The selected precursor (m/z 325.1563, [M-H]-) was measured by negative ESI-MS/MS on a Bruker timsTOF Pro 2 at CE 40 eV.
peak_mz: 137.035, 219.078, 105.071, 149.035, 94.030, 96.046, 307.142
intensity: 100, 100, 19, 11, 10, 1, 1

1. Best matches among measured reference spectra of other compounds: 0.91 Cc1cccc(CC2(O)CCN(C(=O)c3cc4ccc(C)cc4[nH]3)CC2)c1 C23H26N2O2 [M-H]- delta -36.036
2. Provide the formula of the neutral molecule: C19H22N2O3
3. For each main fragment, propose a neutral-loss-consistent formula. 219.078 C11H11N2O3-; 149.035 C7H5N2O2-; 137.035 C6H5N2O2-; 105.071 C8H9-; 94.030 C5H4NO-
4. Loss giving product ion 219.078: C8H10
5. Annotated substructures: amide; alcohol; benzene ring; pyridine; piperidine
6. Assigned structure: Cc1cccc(CC2(O)CCN(C(=O)c3cc[nH]c(=O)c3)CC2)c1
